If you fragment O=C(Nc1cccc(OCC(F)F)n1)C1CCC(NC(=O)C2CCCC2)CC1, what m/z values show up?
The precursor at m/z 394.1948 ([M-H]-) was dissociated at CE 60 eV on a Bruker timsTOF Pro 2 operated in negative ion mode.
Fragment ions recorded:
large: 133.041 [C7H5N2O-] 92.014 [C5H2NO-] | medium: 109.041 [C5H5N2O-] 105.046 [C6H5N2-] 135.021 [C6H3N2O2-] 105.022 [C6H3NO-] | small: 91.029 [C5H3N2-] 153.047 [C7H6FN2O-] 78.035 [C5H4N-] 66.035 [C4H4N-]
CCS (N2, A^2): 194.2
